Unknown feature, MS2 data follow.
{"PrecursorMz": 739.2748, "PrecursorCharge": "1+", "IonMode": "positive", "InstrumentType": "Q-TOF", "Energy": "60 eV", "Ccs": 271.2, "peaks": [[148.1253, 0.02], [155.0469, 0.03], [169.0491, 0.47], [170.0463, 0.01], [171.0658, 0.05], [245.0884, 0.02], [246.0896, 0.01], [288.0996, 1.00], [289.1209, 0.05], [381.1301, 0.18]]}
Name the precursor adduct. [2M+Na]+. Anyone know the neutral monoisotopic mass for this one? 358.1430. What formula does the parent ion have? C42H36N8NaO4+. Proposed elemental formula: C21H18N4O2. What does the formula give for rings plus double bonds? 15. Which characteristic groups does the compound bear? amide, benzene ring, pyridine. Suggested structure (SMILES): O=C(NCc1nnc2ccccn12)C(Oc1ccccc1)c1ccccc1.
